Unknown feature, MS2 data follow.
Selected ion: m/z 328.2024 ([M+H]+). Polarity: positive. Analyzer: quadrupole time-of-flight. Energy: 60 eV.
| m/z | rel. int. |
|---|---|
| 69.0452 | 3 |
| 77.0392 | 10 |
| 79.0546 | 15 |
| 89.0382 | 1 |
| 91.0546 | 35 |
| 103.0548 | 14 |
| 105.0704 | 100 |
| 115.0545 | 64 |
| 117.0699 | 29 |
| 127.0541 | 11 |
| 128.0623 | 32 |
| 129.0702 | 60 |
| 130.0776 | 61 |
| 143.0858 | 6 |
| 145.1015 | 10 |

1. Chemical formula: C19H25N3O2
2. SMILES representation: c1ccc(C2CC(NCC3CCOC3c3nc(C)no3)C2)c(C)c1
